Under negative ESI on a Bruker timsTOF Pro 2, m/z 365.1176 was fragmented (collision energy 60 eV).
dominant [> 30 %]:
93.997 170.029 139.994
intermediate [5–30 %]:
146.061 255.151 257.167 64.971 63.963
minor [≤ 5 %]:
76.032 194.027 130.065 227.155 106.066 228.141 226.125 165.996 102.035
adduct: [M-H]-
neutral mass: 366.1249
precursor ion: C17H21N2O5S-
fragments: 170.029 C7H8NO2S-, 146.061 C9H8NO-, 139.994 C6H4O2S-, 93.997 CH4NO2S-, 64.971 HO2S-
formula: C17H22N2O5S
rdbe: 8
groups: carboxylic acid; amide; sulfonamide; benzene ring; pyrrolidine
smiles: CNS(=O)(=O)c1ccc(C(=O)N2C(C(=O)O)CC3CCCCC32)cc1
name: 1-[4-(methylsulfamoyl)benzoyl]-octahydro-1H-indole-2-carboxylic acid
